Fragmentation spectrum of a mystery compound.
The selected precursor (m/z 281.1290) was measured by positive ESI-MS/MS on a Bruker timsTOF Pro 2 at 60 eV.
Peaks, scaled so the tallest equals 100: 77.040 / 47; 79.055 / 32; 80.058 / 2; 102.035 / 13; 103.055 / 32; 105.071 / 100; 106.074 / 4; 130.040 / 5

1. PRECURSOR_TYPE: [M+H]+
2. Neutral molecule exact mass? 280.1212
3. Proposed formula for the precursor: C17H17N2O2+
4. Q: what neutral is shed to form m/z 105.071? C9H8N2O2
5. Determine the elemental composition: C17H16N2O2
6. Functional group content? amide; nitrile; benzene ring
7. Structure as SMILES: Cc1ccccc1CNC(=O)COc1ccc(C#N)cc1
